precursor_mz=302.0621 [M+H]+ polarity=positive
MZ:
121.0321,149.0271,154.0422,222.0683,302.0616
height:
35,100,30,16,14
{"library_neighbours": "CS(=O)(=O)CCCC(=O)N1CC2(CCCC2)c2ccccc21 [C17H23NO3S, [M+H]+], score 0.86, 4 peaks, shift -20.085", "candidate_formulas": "C13H16ClNO3S (+2.9 ppm), C14H9ClFN5 (+5.9 ppm), C10H14ClF2NO5 (+6.5 ppm), C8H10F3N3O6 (+8.8 ppm), C12H13F2N3S2 (+9.7 ppm); 52 CHNOPSFCl formulas within 10 ppm", "formula": "C13H16ClNO3S", "rdbe": "6", "smiles": "CS(=O)(=O)CCCC(=O)N1CCc2c(Cl)cccc21", "instrument": "Bruker timsTOF Pro 2", "collision_energy": "20 eV", "ccs": "165.3"}
